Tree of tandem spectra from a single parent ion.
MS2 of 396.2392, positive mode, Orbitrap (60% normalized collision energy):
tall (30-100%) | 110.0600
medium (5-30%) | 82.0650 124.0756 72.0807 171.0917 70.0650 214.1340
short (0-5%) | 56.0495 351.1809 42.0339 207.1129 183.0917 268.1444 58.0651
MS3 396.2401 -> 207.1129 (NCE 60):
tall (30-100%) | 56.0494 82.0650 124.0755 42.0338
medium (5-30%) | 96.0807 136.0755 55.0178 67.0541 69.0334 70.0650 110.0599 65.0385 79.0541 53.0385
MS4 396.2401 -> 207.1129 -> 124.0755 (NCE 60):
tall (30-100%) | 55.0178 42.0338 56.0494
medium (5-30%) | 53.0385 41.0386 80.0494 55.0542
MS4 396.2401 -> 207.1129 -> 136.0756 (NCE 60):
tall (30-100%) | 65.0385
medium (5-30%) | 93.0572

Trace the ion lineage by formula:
C22H30N5O2+ -(C11H15N3)-> C11H15N2O2+ -(C4H5NO)-> C7H10NO+
C22H30N5O2+ -(C11H15N3)-> C11H15N2O2+ -(C3H5NO)-> C8H10NO+
{"adduct": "[M+H]+", "formula": "C22H29N5O2", "smiles": "CN(C)CCN1CC(C(=O)N2CCN(c3ccnc4ccccc34)CC2)CC1=O"}
